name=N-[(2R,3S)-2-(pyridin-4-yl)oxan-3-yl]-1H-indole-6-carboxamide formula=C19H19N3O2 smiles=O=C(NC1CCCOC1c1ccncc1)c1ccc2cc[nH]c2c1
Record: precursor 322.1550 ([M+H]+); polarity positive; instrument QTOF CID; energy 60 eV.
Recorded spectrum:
    80.050 / 3
    106.066 / 18
    118.066 / 2
    134.061 / 100
    162.092 / 7
